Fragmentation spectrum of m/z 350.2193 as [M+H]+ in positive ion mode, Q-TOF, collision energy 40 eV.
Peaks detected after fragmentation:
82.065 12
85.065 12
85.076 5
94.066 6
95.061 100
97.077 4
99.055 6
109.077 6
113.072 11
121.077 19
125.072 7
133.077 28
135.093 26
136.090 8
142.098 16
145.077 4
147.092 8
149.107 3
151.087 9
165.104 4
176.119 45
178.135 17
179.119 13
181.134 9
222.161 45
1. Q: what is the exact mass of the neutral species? 349.2114
2. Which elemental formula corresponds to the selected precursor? C17H28N5O3+
3. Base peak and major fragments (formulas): 222.161 C12H20N3O+; 176.119 C10H14N3+; 95.061 C5H7N2+
4. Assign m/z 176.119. C10H14N3+
5. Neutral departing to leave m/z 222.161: C5H8N2O2
6. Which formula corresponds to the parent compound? C17H27N5O3
7. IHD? 7
8. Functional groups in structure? amide; lactam; tertiary amine; piperazine; pyrrolidine; pyrazole
9. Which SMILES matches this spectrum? CCOCC1CN(CC(=O)N2CCNC(=O)C2)CC1c1cnn(C)c1
